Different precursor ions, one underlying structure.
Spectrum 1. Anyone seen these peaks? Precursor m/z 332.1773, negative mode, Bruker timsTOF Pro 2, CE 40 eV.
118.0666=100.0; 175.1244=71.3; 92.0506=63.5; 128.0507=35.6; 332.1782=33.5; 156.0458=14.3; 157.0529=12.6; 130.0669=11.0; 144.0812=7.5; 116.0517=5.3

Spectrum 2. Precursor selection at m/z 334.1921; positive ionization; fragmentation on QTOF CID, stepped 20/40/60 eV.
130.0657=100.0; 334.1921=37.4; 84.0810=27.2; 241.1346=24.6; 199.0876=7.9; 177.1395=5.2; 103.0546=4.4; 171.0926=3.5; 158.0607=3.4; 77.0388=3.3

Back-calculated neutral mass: 333.1846 from 332.1773 as [M-H]-; 333.1848 from 334.1921 as [M+H]+.
1. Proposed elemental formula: C21H23N3O
2. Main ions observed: from the [M-H]- precursor, 175.1244 C11H15N2-, 156.0458 C10H6NO-, 128.0507 C9H6N-, 118.0666 C8H8N-, 92.0506 C6H6N-
3. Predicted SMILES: O=C(Cc1c[nH]c2ccccc12)N1CCC(Nc2ccccc2)CC1
4. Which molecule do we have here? 2-(1H-indol-3-yl)-1-[4-(phenylamino)piperidin-1-yl]ethan-1-one
